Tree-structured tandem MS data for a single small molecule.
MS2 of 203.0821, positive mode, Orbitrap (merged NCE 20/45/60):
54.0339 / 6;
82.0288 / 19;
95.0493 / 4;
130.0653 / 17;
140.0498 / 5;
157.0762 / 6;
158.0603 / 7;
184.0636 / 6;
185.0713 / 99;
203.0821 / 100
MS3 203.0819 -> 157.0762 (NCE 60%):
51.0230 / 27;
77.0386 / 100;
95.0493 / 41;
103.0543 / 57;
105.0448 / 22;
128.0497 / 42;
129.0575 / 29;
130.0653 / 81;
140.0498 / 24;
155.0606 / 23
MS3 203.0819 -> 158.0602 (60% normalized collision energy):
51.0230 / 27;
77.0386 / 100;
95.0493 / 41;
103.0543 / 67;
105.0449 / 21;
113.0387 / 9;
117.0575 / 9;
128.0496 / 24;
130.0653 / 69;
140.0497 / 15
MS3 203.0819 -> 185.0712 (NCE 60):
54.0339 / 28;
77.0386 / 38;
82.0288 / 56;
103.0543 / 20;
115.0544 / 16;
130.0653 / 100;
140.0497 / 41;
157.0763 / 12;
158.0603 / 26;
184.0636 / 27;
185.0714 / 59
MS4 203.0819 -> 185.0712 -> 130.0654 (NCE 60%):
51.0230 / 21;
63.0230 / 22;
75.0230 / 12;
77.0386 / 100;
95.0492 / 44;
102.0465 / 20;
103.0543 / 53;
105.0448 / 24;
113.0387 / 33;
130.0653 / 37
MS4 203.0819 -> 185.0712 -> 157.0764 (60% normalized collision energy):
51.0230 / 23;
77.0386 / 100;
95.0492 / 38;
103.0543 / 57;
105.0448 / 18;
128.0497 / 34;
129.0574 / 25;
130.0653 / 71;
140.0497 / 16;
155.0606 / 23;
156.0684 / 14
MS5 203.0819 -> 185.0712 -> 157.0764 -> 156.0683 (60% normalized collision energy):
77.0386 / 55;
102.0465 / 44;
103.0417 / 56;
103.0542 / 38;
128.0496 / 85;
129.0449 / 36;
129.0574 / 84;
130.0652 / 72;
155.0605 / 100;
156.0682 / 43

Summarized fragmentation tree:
C11H11N2O2+ -(CH2O2)-> C10H9N2+
C11H11N2O2+ -(CH3NO)-> C10H8NO+
C11H11N2O2+ -(H2O)-> C11H9N2O+ -(C2HNO)-> C9H8N+
C11H11N2O2+ -(H2O)-> C11H9N2O+ -(CO)-> C10H9N2+ -(H)-> C10H8N2+
Question: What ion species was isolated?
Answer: [M+H]+
Question: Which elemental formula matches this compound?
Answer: C11H10N2O2
Question: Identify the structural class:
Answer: Benzodiazines
Question: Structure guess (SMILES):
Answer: O=c1c2ccccc2nc2n1CCC2O
Question: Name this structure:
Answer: Vasicinone
